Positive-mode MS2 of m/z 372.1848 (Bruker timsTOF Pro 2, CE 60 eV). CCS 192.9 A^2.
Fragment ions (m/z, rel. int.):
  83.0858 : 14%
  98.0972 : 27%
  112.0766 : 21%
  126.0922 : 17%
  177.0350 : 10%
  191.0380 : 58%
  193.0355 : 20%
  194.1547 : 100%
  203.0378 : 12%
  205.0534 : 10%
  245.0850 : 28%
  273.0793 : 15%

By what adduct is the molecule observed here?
[M+H]+
What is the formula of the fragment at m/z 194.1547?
C12H20NO+
What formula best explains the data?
C21H26ClN3O
How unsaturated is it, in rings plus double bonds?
10
In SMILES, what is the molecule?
O=C(C1CCN(c2ccnc3cc(Cl)ccc23)CC1)N1CCCCCC1
